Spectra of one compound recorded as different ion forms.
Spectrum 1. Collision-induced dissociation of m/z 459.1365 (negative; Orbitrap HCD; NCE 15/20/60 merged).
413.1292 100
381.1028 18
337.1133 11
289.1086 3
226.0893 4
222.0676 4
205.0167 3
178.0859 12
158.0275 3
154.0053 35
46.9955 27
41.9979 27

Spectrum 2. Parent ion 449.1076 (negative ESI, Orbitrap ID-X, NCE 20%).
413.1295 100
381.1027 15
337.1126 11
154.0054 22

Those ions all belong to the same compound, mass 414.1383 from 459.1365 as [M+HCOO]-, 414.1382 from 449.1076 as [M+Cl]-.
Formula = C19H27ClN2O4S
Fragments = from the [M+Cl]- precursor, 413.1295 C19H26ClN2O4S-, 381.1027 C18H22ClN2O3S-
Smiles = COC(=O)C(CCSC)NC(=O)C(CC(C)C)NC(=O)c1ccc(Cl)cc1
